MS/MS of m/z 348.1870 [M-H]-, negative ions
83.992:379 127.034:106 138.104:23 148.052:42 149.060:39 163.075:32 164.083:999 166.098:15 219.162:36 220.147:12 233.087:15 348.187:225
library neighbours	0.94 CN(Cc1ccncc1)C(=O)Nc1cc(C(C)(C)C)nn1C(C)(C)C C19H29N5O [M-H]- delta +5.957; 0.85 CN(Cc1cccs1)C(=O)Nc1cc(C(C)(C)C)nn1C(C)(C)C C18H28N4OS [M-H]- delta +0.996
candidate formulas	C17H27N5OS (+1.8 ppm), C16H32ClN3OS (-3.4 ppm), C11H27ClF3N7 (-7.4 ppm); 29 CHNOPSFCl formulas within 10 ppm
formula	C17H27N5OS
precursor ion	C17H26N5OS-
fragments	164.083 C8H10N3O-; 127.034 C5H7N2S-; 83.992 C3H2NS-
smiles	CN(Cc1nccs1)C(=O)Nc1cc(C(C)(C)C)nn1C(C)(C)C
instrument	Bruker timsTOF Pro 2
collision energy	40 eV
ccs	192.4
